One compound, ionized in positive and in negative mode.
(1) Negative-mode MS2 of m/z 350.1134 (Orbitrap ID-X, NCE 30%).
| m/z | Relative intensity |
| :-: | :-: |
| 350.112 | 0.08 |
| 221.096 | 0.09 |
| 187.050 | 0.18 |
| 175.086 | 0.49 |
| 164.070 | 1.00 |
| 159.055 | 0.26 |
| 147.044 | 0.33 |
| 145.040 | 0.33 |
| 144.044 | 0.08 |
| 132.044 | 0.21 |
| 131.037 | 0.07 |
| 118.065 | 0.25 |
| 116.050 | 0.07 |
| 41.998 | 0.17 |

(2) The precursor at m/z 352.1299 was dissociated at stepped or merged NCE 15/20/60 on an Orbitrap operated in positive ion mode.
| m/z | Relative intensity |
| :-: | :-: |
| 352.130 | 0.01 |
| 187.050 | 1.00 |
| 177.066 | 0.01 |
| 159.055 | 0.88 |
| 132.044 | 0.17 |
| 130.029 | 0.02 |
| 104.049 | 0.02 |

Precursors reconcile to 351.1207 from 350.1134 as [M-H]-, 351.1226 from 352.1299 as [M+H]+.
1. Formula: C19H17N3O4
2. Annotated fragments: from the [M-H]- precursor, 187.050 C10H7N2O2-; 164.070 C9H10NO2-; 159.055 C9H7N2O-; 145.040 C8H5N2O-; 118.065 C8H8N-
3. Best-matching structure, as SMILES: c1(CC(NC(=O)Cn2ncc3ccccc3c2=O)C(=O)O)ccccc1
